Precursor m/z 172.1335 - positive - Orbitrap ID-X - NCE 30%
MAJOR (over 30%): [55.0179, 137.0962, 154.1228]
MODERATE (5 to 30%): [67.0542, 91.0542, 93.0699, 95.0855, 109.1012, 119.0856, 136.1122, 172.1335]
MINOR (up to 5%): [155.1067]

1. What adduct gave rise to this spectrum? [M+H]+
2. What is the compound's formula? C9H17NO2
3. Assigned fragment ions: 154.1228 C9H16NO+, 137.0962 C9H13O+, 119.0856 C9H11+, 95.0855 C7H11+, 55.0179 C3H3O+
4. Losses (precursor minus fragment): H2O (water) to 154.1228
5. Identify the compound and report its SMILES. NCC1(CC(=O)O)CCCCC1
6. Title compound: gabapentin
